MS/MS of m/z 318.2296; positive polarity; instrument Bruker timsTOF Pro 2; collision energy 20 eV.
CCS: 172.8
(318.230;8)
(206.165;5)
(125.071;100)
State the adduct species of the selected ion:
[M+H]+
Monoisotopic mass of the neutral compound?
317.2216
From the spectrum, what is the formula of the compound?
C17H27N5O
Which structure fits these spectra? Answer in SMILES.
CCN1CCCC(CN(C)Cc2ccon2)C1c1cnn(C)c1
